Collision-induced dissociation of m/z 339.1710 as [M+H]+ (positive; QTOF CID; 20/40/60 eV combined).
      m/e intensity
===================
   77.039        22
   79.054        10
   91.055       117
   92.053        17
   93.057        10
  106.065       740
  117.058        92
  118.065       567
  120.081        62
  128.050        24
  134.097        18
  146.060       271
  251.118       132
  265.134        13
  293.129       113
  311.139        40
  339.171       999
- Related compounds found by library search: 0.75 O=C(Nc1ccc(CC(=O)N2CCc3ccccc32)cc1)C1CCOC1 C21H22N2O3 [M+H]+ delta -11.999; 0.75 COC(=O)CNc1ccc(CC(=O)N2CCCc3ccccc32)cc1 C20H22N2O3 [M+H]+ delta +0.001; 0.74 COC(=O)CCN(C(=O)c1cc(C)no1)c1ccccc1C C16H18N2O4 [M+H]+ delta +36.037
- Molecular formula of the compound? C20H22N2O3
- Assigned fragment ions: 146.060 C9H8NO+, 118.065 C8H8N+, 106.065 C7H8N+
- Functional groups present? ester; amide; benzene ring; pyridine
- Compound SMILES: C(=O)(CCc1ccc(NC(=O)C2CC2c2cccnc2)cc1)OCC
